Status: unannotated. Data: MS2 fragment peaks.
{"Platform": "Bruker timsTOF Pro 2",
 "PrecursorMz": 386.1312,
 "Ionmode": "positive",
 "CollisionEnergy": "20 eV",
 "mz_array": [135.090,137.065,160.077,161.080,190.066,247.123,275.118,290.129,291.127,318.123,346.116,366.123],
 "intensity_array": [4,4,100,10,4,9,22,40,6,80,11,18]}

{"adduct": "[M+H]+", "formula": "C20H17F2N3O3", "smiles": "CC(NC(=O)c1cc2c(OC(F)F)cccc2[nH]1)c1ccc2c(c1)CC(=O)N2", "name": "4-(difluoromethoxy)-N-[1-(2-oxo-2,3-dihydro-1H-indol-5-yl)ethyl]-1H-indole-2-carboxamide"}
